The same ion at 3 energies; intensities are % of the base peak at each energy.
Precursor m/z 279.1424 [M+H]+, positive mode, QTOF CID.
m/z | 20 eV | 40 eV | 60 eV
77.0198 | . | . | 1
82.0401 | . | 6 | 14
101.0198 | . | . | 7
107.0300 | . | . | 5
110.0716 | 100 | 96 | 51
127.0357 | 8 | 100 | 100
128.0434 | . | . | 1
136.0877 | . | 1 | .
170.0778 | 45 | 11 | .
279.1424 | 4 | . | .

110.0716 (C5H8N3+) dominates at low energy and 127.0357 (C7H5F2+) at high energy.
Fragments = 170.0778 C9H10F2N+, 127.0357 C7H5F2+, 110.0716 C5H8N3+, 82.0401 C3H4N3+
Formula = C14H16F2N4
Name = [(2,6-difluorophenyl)methyl](1-{5H,6H,7H-pyrrolo[2,1-c][1,2,4]triazol-3-yl}ethyl)amine
Smiles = CC(NCc1c(F)cccc1F)c1nnc2n1CCC2
